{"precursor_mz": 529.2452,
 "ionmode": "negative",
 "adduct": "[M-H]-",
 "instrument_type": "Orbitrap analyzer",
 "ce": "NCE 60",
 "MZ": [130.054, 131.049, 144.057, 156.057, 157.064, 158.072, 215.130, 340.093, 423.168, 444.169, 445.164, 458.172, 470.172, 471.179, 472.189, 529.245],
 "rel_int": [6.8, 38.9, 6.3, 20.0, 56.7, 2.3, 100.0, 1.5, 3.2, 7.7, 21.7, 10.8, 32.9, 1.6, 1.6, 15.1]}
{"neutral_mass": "530.2543", "formula": "C31H30N8O", "fragments": "470.172 C28H20N7O-; 458.172 C27H20N7O-; 445.164 C26H19N7O-; 444.169 C27H20N6O-; 130.054 C8H6N2-", "class": "Diazinanes / Piperazines", "groups": "tertiary amine; aniline nitrogen; benzene ring; piperazine; imidazole; pyrimidine", "name": "Lck Inhibitor", "smiles": "Cc1cccc(C)c1-n1c(=O)c2cnc(Nc3ccc(N4CCN(C)CC4)cc3)nc2n2c3ccccc3nc12"}
